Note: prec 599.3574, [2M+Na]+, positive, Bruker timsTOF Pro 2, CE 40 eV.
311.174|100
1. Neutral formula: C17H24N2O2
